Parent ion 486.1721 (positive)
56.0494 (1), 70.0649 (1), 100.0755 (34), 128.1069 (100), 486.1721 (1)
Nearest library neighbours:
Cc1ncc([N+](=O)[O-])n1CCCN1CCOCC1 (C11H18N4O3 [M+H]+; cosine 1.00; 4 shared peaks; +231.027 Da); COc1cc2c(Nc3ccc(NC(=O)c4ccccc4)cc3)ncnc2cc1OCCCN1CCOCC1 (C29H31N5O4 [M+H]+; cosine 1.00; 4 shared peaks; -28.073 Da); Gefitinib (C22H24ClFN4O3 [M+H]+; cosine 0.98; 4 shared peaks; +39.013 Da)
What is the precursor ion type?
[M+H]+
Neutral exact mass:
485.1630
What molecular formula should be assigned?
C24H25ClFN5O3
Which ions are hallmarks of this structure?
100.0755 = methylene-morpholinium
Class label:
Benzodiazines
SMILES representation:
C=CC(=O)Nc1cc2c(Nc3ccc(F)c(Cl)c3)ncnc2cc1OCCCN1CCOCC1
What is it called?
Canertinib
Instrument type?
Orbitrap ID-X
Energy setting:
stepped or merged NCE 20/30/60
